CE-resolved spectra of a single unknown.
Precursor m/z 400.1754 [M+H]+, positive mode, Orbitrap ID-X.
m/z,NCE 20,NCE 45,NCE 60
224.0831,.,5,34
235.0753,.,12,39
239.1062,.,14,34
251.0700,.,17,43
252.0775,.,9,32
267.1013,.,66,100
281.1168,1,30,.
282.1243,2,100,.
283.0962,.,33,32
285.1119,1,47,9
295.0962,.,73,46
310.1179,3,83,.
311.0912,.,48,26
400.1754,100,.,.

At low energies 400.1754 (C22H26NO6+) dominates the spectrum; 267.1013 (C17H15O3+) does so at high energies.
FRAGMENTS: 311.0912 C18H15O5+, 310.1179 C19H18O4+, 295.0962 C18H15O4+, 285.1119 C17H17O4+, 283.0962 C17H15O4+, 282.1243 C18H18O3+, 281.1168 C18H17O3+, 267.1013 C17H15O3+
FORMULA: C22H25NO6
CLASS: Hydrocarbon derivatives > Tropones
NAME: colchicine
SMILES: COc1cc2c(c(OC)c1OC)-c1ccc(OC)c(=O)cc1C(NC(C)=O)CC2
